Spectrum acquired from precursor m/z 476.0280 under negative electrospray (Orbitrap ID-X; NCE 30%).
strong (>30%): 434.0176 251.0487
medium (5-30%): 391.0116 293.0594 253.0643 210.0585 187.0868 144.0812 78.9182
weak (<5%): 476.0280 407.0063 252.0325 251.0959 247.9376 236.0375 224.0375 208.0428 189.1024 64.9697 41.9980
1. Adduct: [M-H]-
2. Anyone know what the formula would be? C20H20BrN3O4S
3. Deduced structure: CC(=O)Nc1onc(C)c1-c1ccc(C)c(S(=O)(=O)NCc2ccc(Br)cc2)c1
4. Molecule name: N-[4-(3-{[(4-BROMOPHENYL)METHYL]SULFAMOYL}-4-METHYLPHENYL)-3-METHYL-1,2-OXAZOL-5-YL]ACETAMIDE
